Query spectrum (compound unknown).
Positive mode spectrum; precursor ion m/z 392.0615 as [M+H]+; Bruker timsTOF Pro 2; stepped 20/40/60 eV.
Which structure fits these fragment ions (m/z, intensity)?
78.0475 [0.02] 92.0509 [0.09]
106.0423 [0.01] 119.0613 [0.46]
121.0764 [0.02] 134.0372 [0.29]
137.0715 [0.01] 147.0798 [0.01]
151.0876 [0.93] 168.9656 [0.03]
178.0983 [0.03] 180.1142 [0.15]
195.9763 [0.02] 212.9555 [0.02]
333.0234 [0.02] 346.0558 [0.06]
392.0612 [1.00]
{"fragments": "346.0558 C16H17BrN3O+, 180.1142 C9H14N3O+, 151.0876 C8H11N2O+, 119.0613 C7H7N2+", "neutral_losses": "CH2O2 (formic acid (or H2O + CO)) to 346.0558", "formula": "C17H18BrN3O3", "smiles": "COCc1ncc2c(n1)CCN(C(C(=O)O)c1cccc(Br)c1)C2"}
